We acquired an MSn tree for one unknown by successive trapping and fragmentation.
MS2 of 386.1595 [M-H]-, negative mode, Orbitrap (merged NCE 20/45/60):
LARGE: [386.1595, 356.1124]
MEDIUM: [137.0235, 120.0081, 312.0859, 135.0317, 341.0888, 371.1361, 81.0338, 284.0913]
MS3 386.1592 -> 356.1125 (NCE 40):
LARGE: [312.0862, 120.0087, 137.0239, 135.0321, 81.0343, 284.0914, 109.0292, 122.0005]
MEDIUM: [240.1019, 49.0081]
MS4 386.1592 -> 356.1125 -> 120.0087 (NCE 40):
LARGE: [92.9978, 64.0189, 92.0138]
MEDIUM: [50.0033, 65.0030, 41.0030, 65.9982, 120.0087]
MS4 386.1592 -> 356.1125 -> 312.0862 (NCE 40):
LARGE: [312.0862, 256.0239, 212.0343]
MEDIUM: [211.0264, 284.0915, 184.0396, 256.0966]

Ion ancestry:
C21H24NO6- -(C2H6)-> C19H18NO6- -(C2H4O)-> C17H14NO5-
- What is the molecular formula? C21H25NO6
- Translate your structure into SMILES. COc1cc(C(=O)Nc2ccc(C(=O)OCC(C)C)cc2)cc(OC)c1OC
